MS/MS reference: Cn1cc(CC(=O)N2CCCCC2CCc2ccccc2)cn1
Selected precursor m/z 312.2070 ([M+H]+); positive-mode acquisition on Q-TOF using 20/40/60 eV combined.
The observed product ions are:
91.055 / 321 <C7H7+>
95.061 / 485 <C5H7N2+>
115.055 / 26 <C9H7+>
117.071 / 72 <C9H9+>
123.056 / 167 <C6H7N2O+>
131.087 / 82 <C10H11+>
190.160 / 170 <C13H20N+>
312.208 / 999 <C19H26N3O+>
Collision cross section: 174.2
